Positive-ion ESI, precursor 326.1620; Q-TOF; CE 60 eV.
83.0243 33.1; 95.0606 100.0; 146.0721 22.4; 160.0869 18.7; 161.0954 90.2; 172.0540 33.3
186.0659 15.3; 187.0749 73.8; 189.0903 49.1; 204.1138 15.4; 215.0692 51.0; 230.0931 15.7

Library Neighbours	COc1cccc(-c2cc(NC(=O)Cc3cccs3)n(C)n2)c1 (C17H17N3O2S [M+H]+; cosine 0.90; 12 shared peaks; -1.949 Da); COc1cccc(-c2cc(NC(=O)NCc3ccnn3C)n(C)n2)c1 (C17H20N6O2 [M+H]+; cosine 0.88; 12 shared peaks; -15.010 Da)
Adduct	[M+H]+
Candidate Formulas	C14H20FN5O3 (-0.9 ppm), C17H19N5O2 (+2.6 ppm), C12H25FN3O4P (-6.0 ppm), C12H17F2N9 (-8.5 ppm), C14H20F5N3 (-9.3 ppm); 31 CHNOPSFCl formulas within 10 ppm
Formula	C17H19N5O2
Rdbe	11
Smiles	COc1cccc(-c2cc(NC(=O)Cc3cc(C)[nH]n3)n(C)n2)c1
